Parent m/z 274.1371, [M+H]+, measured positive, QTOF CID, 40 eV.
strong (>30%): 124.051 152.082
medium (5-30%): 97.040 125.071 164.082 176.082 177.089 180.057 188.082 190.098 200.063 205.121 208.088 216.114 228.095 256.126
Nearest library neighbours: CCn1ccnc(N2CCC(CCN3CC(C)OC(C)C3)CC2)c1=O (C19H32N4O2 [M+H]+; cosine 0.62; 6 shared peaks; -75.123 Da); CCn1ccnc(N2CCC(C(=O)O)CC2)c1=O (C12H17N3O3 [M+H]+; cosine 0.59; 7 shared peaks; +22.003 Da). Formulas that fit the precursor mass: C14H21ClFNO (+0.9 ppm), C10H22F2NO3P (-2.6 ppm), C11H22ClF2NO2 (-3.3 ppm), C12H17F2N3O2 (+3.4 ppm); 15 CHNOPSFCl formulas within 10 ppm. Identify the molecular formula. C12H17F2N3O2. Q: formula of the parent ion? C12H18F2N3O2+. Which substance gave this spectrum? 3-[4-(difluoromethyl)-4-hydroxypiperidin-1-yl]-1-ethyl-1,2-dihydropyrazin-2-one. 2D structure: CCn1ccnc(N2CCC(O)(C(F)F)CC2)c1=O.
